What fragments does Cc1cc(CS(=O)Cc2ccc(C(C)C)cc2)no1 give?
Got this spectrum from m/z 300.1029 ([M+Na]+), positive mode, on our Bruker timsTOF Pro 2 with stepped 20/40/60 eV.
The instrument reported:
# major, > 30 %
167.002 [C5H6NNaO2S+] / 300.103 [C15H19NNaO2S+]
# moderate, 5–30 %
134.060 / 168.998 / 204.062
# minor, ≤ 5 %
119.035 [C5H6NNaO+] / 162.056
Collision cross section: 172.2
